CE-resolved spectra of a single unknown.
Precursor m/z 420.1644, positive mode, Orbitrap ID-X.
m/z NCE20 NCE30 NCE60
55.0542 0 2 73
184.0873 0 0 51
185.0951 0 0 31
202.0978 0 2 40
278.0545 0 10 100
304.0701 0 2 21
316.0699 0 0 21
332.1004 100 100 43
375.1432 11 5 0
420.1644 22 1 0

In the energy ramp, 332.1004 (C17H13F3N3O+) starts as the base peak and 278.0545 (C13H7F3N3O+) ends as it.
ADDUCT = [M+H]+
FORMULA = C20H20F3N5O2
SMILES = C(N)(=O)C(C)NCc1nc2ccc(Oc3cc(F)c(F)c(F)c3)nc2n1C1CCC1
